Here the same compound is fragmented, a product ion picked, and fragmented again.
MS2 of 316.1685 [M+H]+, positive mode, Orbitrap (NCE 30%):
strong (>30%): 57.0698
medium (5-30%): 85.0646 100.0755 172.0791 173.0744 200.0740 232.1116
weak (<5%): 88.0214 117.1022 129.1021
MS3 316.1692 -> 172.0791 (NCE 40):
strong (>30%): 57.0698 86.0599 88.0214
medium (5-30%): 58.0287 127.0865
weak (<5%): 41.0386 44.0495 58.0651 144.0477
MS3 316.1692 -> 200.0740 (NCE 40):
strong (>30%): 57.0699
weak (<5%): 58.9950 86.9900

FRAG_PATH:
C14H26N3O3S+ -(C6H12N2O2)-> C8H14NOS+
C14H26N3O3S+ -(C5H12N2O)-> C9H14NO2S+
Neutral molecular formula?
C14H25N3O3S
Canonical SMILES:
C(CNC(C)=O)CNC(=O)C1CSCN1C(=O)C(C)(C)C
